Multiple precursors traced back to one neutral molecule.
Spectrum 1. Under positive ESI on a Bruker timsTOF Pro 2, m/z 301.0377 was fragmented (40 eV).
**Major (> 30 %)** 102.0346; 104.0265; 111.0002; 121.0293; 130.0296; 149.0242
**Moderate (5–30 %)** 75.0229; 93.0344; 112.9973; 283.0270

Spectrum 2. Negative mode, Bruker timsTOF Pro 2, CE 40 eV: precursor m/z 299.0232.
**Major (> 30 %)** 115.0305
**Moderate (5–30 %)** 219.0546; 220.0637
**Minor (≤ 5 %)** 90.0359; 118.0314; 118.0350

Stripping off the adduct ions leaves 300.0304 from 301.0377 as [M+H]+, 300.0305 from 299.0232 as [M-H]-.
1. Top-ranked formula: C15H9ClN2O3
2. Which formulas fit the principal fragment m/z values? from the [M+H]+ precursor, 283.0270 C15H8ClN2O2+, 130.0296 C8H4NO+, 121.0293 C7H5O2+, 111.0002 C6H4Cl+, 93.0344 C6H5O+
3. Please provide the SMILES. c1(C(=O)O)ccccc1-c1nc(-c2cccc(Cl)c2)no1
4. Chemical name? 2-[3-(3-chlorophenyl)-1,2,4-oxadiazol-5-yl]benzoic acid
